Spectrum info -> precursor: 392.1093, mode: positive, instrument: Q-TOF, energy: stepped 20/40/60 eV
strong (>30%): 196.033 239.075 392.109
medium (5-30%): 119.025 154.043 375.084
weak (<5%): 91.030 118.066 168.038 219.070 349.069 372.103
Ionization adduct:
[M+H]+
Formula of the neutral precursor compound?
C18H16ClF2N5O
2D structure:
O=C(c1ccc2nnc(C(F)F)n2c1)N1CCNC(c2ccccc2Cl)C1
